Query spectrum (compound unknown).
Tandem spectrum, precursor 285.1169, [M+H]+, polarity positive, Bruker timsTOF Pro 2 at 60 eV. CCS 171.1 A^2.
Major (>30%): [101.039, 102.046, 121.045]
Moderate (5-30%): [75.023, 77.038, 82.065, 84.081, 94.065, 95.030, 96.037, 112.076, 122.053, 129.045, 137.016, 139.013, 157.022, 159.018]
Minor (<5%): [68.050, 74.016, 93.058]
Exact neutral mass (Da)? 284.1092
m/z 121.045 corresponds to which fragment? C8H6F+
Loss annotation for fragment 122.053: C6H12ClN2O
Chemical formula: C14H18ClFN2O
What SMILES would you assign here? CC(NC(=O)C1CCNCC1)c1ccc(Cl)c(F)c1
